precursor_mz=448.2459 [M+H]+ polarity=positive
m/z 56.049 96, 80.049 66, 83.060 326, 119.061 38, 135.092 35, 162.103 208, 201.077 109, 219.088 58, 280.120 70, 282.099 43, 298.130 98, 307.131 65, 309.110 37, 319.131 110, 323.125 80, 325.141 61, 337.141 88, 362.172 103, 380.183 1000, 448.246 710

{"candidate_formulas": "C24H29N7O2 (+0.8 ppm), C20H34FN3O7 (+1.2 ppm), C14H38N7O5PS (-1.5 ppm), C18H36F3N3O4S (+1.7 ppm), C22H34N5O3P (-2.9 ppm); 55 CHNOPSFCl formulas within 5 ppm", "formula": "C24H29N7O2", "fragments": "380.183 C19H22N7O2+, 362.172 C19H20N7O+, 337.141 C17H17N6O2+, 319.131 C17H15N6O+, 201.077 C10H9N4O+, 162.103 C9H12N3+, 83.060 C4H7N2+, 56.049 C3H6N+", "class": "Diazinanes / Piperazines", "name": "Palbociclib", "smiles": "C1CCCC1n1c(=O)c(C(C)=O)c(C)c2cnc(Nc3ccc(N4CCNCC4)cn3)nc21", "instrument": "Orbitrap ID-X", "collision_energy": "merged NCE 20/45/60"}
